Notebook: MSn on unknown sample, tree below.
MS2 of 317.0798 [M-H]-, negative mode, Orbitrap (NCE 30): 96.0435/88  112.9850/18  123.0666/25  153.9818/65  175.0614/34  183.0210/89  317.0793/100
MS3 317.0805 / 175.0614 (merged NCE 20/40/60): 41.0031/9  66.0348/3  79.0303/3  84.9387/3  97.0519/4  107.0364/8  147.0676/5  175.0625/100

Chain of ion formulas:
C15H14ClN4O2-, minus C7H7ClO gives C8H7N4O-
- Top-ranked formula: C15H15ClN4O2
- SMILES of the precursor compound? COc1ccc(-c2ccc(CNc3n[nH]c(C)n3)o2)cc1Cl
- Annotated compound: N-{[5-(3-chloro-4-methoxyphenyl)-2-furyl]methyl}-N-(5-methyl-1H-1,2,4-triazol-3-yl)amine
